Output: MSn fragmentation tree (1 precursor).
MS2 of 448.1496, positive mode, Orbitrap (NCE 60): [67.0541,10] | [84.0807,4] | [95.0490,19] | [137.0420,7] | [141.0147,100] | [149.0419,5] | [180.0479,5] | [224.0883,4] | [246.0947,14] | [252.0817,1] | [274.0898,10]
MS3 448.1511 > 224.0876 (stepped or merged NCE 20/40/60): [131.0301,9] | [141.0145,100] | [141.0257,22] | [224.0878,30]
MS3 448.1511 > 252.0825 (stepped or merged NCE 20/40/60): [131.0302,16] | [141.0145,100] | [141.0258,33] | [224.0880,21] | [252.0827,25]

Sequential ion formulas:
C22H24F2N3O3S+ -(C10H12N2O2S)-> C12H12F2NO+
{"adduct": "[M+H]+", "formula": "C22H23F2N3O3S", "smiles": "NC(=O)c1c(NC(=O)C2CCCN(C(=O)c3cc(F)cc(F)c3)C2)sc2c1CCCC2"}
